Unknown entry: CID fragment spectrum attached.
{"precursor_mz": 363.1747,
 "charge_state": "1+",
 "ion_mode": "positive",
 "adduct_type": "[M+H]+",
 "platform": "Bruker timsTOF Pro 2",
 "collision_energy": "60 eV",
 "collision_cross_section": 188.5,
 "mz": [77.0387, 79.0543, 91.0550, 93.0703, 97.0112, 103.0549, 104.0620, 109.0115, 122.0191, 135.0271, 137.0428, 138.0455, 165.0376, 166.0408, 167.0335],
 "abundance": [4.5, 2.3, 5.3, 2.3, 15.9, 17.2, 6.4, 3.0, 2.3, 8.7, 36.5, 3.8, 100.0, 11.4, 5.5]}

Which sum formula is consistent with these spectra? C19H26N2O3S. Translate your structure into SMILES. O=C(c1csc2c1CCCC2)N1CCCC(C(=O)N2CCOCC2)C1.
